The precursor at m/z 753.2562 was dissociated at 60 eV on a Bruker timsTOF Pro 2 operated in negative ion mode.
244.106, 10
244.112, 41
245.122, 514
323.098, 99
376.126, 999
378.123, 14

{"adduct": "[2M-H]-", "formula": "C17H20FN5O2S", "fragments": "323.098 C14H16FN4O2S-", "smiles": "N#CCCCS(=O)(=O)Nc1ccc(F)c(-c2nnc3n2CCCCC3)c1"}
